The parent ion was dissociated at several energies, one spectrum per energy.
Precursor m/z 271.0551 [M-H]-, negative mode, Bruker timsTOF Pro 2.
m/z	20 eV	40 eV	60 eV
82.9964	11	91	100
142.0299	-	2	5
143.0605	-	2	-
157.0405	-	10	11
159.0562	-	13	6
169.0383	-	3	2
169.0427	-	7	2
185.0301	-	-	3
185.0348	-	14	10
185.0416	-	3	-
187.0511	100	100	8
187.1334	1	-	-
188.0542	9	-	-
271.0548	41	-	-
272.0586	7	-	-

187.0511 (C10H7N2O2-) dominates at low energy and 82.9964 (C4H3S-) at high energy.
Main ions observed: 187.0511 C10H7N2O2-; 159.0562 C9H7N2O-; 157.0405 C9H5N2O-; 82.9964 C4H3S-
MolecularFormula: C14H12N2O2S
Please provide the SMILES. c1(C(=O)Nc2ccc3c(c2)CCC(=O)N3)cccs1
What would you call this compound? N-(2-oxo-1,2,3,4-tetrahydroquinolin-6-yl)thiophene-2-carboxamide
